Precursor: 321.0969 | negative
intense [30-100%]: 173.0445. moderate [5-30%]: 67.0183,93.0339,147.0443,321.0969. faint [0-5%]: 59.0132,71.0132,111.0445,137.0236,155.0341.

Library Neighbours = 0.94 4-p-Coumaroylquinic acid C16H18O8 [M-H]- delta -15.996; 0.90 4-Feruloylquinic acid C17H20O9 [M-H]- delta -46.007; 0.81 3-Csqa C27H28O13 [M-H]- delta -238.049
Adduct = [M-H]-
Formula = C16H18O7
Fragments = 173.0445 C7H9O5-, 155.0341 C7H7O4-, 147.0443 C9H7O2-, 93.0339 C6H5O-, 67.0183 C4H3O-
Np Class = Shikimates and Phenylpropanoids / Phenylpropanoids (C6-C3)
Name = 4-O-Cinnamoylquinic acid
Smiles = O=C(C=Cc1ccccc1)OC1C(O)CC(O)(C(=O)O)CC1O
Instrument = Orbitrap ID-X
Collision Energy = stepped or merged NCE 20/30/60
